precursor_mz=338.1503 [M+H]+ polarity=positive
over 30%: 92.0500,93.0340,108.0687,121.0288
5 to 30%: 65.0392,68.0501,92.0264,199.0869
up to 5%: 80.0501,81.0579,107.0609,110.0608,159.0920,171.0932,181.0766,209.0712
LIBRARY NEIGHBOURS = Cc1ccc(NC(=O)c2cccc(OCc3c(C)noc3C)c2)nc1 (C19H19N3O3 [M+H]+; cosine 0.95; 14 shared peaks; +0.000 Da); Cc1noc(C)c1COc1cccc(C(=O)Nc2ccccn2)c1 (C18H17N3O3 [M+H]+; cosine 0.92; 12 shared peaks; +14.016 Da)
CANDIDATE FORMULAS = C19H19N3O3 (+1.1 ppm), C16H26ClF2NS (-3.7 ppm), C12H24N3O6P (+8.2 ppm); 50 CHNOPSFCl formulas within 10 ppm
FORMULA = C19H19N3O3
SMILES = Cc1cccnc1NC(=O)c1cccc(OCc2c(C)noc2C)c1
INSTRUMENT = Bruker timsTOF Pro 2
COLLISION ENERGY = 60 eV
CCS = 174.0
